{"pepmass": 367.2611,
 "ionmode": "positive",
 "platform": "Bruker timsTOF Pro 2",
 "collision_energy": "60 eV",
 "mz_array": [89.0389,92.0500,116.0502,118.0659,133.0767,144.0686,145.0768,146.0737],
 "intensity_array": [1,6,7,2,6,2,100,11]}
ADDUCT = [M+H]+
FORMULA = C21H30N6
SMILES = Cc1ccn2c(CN(C)CC3CCCN(C)C3c3cnn(C)c3)cnc2c1
